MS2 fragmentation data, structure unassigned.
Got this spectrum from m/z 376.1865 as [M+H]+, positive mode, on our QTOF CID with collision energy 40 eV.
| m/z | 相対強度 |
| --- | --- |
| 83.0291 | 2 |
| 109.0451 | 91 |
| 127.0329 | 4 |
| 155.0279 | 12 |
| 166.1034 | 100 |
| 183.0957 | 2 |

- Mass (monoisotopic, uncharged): 375.1781
- Report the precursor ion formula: C20H27FN3OS+
- How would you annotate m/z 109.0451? C7H6F+
- Which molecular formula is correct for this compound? C20H26FN3OS
- What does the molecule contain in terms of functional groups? amide; tertiary amine; benzene ring; thiazole; aryl fluoride
- Annotation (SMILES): CC(C(=O)N(c1nccs1)C1CCCCC1)N(C)Cc1cccc(F)c1
